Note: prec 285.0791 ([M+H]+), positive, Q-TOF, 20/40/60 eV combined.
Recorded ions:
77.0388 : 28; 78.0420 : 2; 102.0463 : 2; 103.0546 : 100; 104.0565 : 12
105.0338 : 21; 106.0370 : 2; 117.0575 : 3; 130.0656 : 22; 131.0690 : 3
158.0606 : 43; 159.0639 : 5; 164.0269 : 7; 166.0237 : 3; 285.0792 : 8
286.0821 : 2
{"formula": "C16H13ClN2O", "smiles": "Clc1ccccc1NCc1coc(-c2ccccc2)n1"}
